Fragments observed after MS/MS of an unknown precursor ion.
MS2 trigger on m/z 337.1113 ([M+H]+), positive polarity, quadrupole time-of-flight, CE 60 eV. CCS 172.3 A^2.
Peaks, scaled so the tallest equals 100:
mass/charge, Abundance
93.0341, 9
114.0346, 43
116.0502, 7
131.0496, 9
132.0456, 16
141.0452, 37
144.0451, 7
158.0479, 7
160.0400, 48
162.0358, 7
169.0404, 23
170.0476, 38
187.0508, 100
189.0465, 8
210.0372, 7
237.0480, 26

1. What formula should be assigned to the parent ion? C15H15F2N4O3+
2. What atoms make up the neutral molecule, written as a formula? C15H14F2N4O3
3. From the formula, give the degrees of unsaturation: 10
4. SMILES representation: O=C1CN(C(=O)c2c[nH]nc2-c2cccc(OC(F)F)c2)CCN1
